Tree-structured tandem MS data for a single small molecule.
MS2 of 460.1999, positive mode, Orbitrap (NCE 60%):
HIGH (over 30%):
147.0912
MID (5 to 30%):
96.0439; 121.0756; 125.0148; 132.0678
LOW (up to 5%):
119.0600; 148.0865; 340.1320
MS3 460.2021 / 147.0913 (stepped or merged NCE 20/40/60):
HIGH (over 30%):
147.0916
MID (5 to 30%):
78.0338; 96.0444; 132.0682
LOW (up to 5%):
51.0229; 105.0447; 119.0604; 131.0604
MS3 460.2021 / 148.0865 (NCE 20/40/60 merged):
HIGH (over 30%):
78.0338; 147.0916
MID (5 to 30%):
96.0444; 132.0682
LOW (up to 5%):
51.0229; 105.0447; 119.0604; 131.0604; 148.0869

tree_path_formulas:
C25H27ClN7+, minus C16H16ClN5 gives C9H11N2+
C25H27ClN7+, minus C17H17ClN4 gives C8H10N3+
Note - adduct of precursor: [M+H]+
Proposed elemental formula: C25H26ClN7
What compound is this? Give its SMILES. Clc1ccc(Cc2nc3nc4c(c(N5CCN(c6ccccn6)CC5)n3n2)CCCC4)cc1
Which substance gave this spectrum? 1-{2-[(4-CHLOROPHENYL)METHYL]-5H,6H,7H,8H-[1,2,4]TRIAZOLO[3,2-B]QUINAZOLIN-9-YL}-4-(PYRIDIN-2-YL)PIPERAZINE
